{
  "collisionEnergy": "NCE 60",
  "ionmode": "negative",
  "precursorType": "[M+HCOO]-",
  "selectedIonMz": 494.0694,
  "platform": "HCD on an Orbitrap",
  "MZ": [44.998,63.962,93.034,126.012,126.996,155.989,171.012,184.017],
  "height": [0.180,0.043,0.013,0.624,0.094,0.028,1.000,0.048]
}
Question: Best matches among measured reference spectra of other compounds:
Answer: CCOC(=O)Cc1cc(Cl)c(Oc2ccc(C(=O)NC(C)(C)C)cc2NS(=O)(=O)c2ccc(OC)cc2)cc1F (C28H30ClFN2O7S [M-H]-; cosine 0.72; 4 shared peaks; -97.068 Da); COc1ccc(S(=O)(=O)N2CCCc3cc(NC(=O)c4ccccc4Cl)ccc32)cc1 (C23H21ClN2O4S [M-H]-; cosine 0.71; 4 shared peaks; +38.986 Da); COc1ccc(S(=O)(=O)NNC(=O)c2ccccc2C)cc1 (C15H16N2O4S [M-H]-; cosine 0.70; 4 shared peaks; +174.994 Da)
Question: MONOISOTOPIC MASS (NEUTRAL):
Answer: 449.0700
Question: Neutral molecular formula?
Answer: C21H20ClNO6S
Question: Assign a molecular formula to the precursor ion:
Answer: C22H21ClNO8S-
Question: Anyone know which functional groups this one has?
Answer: amide, sulfone, methoxy, benzene ring, furan, aryl chloride
Question: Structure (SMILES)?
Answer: COc1ccc(S(=O)(=O)C(CNC(=O)COc2ccc(Cl)cc2)c2ccco2)cc1
